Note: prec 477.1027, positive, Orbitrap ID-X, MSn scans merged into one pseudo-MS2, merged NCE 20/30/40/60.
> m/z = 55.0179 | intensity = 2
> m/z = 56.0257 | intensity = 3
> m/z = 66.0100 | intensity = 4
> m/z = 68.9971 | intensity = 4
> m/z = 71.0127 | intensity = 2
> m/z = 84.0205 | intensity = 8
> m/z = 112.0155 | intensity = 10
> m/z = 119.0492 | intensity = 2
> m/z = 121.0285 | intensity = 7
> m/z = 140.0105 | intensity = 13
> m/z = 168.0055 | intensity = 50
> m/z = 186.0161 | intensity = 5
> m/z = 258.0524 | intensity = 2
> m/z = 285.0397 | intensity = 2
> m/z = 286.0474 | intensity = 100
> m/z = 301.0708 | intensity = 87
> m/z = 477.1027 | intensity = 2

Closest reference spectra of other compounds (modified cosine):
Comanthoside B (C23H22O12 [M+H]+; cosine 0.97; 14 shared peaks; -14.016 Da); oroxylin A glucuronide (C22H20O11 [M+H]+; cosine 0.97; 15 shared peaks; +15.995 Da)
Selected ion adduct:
[M+H]+
Which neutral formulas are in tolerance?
C22H20O12 (-0.1 ppm), C21H22Cl2N6OS (+0.3 ppm), C20H26Cl2F4O2S (-2.6 ppm), C14H18F2N10O3S2 (-3.9 ppm), C14H24Cl2F5N4O2P (+4.2 ppm); 238 CHNOPSFCl formulas within 5 ppm
State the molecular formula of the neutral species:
C22H20O12
Class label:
Flavonoid glycosides
Which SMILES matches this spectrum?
COc1c(OC2OC(C(=O)O)C(O)C(O)C2O)cc2oc(-c3ccc(O)cc3)cc(=O)c2c1O
Compound:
6-O-Methylscutellarin
